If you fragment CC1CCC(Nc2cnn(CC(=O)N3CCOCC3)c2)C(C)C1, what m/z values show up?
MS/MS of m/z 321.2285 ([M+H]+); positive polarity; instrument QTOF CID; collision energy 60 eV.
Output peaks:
strong (>30%): 122.072 100.076 96.057 95.061 80.050 69.071 69.045
medium (5-30%): 162.122 161.108 150.128 147.092 111.117 107.061 94.066 88.076 86.061
CCS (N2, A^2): 189.1
